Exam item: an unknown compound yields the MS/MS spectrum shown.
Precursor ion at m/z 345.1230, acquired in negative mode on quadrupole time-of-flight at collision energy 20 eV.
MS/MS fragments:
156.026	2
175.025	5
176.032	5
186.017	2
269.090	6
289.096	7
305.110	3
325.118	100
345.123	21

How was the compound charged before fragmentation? [M-H]-
Proposed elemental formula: C16H18F4N2O2
Elucidated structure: CCC(=O)N1CCCCC1C(=O)Nc1cc(C(F)(F)F)ccc1F
